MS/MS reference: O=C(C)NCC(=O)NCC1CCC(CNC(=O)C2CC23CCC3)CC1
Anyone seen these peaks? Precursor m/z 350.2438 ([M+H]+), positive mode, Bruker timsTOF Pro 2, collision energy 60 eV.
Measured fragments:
+++ [above 30% of base peak]: 67.0541	79.0542	81.0699	109.0648	109.1013	126.1278. ++ [5-30%]: 77.0386	81.0335.
CCS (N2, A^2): 184.2
